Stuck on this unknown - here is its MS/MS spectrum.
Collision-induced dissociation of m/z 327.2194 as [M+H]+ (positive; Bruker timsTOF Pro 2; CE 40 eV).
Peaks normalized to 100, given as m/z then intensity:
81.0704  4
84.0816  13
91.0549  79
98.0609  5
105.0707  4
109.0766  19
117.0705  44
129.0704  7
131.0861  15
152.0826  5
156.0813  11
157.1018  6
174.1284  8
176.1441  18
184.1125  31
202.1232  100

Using [M+H]+, the arithmetic 327.2194 - 1.0073 gives 326.2121 Da for M.
Mass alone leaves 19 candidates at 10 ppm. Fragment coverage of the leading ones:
C16H27FN4O2 +1.0 ppm, 58%
C19H26N4O +4.5 ppm, 100%
C9H24F2N10O +5.7 ppm, 59%
C12H23FN10 +9.2 ppm, 67%
Peak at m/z 152.0826: consistent with C7H10N3O+ from C19H26N4O, impossible for C12H23FN10.
Since C19H26N4O explains more fragment intensity than any rival, it was chosen (+4.5 ppm, RDBE 9).
So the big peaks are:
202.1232 C13H16NO+, loss of C6H11N3
184.1125 C13H14N+, loss of C6H13N3O
176.1441 C12H18N+, loss of C7H9N3O
131.0861 C10H11+, loss of C9H16N4O
117.0705 C9H9+, loss of C10H18N4O
109.0766 C6H9N2+, loss of C13H18N2O
91.0549 C7H7+, loss of C12H20N4O; benzyl/tropylium
Substructures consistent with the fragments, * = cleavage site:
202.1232 *C(=O)N1CCCCC1Cc1ccccc1
176.1441 *N1CCCCC1Cc1ccccc1
131.0861 *CCC(*)Cc1ccccc1
117.0705 *CC(*)Cc1ccccc1
Hence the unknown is Cn1cc(CCNC(=O)N2CCCCC2Cc2ccccc2)cn1, corresponding to C19H26N4O.
